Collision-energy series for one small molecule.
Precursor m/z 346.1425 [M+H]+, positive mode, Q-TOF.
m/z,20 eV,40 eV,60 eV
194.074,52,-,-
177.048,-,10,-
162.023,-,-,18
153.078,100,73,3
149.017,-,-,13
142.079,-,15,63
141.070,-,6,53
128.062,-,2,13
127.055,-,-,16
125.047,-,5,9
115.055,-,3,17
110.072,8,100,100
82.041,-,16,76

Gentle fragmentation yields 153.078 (C6H9N4O+) as the main ion, while stronger fragmentation makes 110.072 (C5H8N3+) the main ion.
1. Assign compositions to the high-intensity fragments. 194.074 C11H13ClN+, 177.048 C11H10Cl+, 162.023 C10H7Cl+, 153.078 C6H9N4O+, 149.017 C9H6Cl+, 142.079 C11H10+, 141.070 C11H9+, 128.062 C10H8+
2. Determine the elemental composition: C17H20ClN5O
3. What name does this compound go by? 4-(3-chlorophenyl)-N-[(1-ethyl-1H-1,2,4-triazol-5-yl)methyl]-1,2,3,6-tetrahydropyridine-1-carboxamide
4. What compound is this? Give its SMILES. CCn1ncnc1CNC(=O)N1CC=C(c2cccc(Cl)c2)CC1
